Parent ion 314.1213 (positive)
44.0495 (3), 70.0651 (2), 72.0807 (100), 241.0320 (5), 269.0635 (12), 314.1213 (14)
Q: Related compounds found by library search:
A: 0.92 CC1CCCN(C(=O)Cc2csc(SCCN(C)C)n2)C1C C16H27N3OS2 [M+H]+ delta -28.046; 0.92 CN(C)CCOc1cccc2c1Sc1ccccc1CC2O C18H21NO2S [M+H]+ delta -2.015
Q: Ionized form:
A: [M+H]+
Q: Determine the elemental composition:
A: C18H19NO2S
Q: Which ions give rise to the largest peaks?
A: 269.0635 C16H13O2S+, 241.0320 C14H9O2S+, 72.0807 C4H10N+, 44.0495 C2H6N+
Q: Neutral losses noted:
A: C2H7N (dimethylamine or ethylamine) to 269.0635
Q: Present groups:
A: ketone; tertiary amine; benzene ring
Q: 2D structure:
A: CN(C)CCOc1ccc2c(c1)Sc1ccccc1CC2=O
Q: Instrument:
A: Orbitrap ID-X
Q: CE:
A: NCE 30
